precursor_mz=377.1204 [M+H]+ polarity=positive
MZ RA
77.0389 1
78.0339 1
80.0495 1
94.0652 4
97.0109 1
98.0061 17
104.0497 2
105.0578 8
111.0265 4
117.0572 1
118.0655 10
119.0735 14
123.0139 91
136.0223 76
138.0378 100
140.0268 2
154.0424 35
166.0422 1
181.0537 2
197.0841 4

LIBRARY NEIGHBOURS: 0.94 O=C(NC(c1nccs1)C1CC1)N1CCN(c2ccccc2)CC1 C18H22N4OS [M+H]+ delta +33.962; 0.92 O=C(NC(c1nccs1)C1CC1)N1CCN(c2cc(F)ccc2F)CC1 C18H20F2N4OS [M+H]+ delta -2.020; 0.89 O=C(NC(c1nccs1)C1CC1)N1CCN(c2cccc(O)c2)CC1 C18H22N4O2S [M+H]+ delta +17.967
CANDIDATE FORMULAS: C15H24N2O5S2 (+1.2 ppm), C18H21ClN4OS (+1.8 ppm), C12H23ClF2N4O3S (-4.3 ppm), C15H18F6O4 (+5.8 ppm), C19H20O8 (-7.2 ppm); 133 CHNOPSFCl formulas within 10 ppm
FORMULA: C18H21ClN4OS
FRAGMENTS: 138.0378 C7H8NS+; 136.0223 C7H6NS+; 123.0139 C6H5NS+
SMILES: O=C(NC(c1nccs1)C1CC1)N1CCN(c2ccccc2Cl)CC1
INSTRUMENT: Bruker timsTOF Pro 2
COLLISION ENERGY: 60 eV
CCS: 191.9
